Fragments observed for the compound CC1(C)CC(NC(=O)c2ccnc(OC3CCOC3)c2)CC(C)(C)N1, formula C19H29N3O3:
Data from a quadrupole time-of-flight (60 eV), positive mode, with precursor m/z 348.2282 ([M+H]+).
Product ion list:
mz <- c(122.0240, 94.0291, 81.0702, 66.0342, 192.0661, 79.0544, 123.1170, 95.0860, 139.0506, 67.0183, 121.0402, 149.0344)
rel <- c(100, 76, 38, 12, 12, 12, 9, 7, 7, 5, 5, 4)
